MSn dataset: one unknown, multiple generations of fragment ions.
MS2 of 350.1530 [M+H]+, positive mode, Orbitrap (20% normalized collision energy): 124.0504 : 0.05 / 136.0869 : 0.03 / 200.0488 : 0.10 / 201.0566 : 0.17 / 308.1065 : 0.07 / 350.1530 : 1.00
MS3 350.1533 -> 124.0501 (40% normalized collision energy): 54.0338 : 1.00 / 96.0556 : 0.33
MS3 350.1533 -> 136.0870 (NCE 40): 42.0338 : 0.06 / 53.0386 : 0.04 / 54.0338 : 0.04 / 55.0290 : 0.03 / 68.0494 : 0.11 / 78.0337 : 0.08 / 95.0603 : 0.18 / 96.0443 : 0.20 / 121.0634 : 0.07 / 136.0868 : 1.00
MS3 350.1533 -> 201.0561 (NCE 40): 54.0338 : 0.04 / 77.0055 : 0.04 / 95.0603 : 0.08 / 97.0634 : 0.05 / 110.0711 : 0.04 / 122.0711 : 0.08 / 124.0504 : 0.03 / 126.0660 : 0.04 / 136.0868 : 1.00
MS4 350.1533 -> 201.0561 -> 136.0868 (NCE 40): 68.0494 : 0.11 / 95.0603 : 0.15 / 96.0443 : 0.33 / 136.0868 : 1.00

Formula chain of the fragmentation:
C17H24N3O3S+ -(C12H18O2S)-> C5H6N3O+
C17H24N3O3S+ -(C10H14O3S)-> C7H10N3+
Which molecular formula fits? C17H23N3O3S
What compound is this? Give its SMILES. Cc1ccc(C(C)C)c(OCc2nnc3n2CCS(=O)(=O)CC3)c1
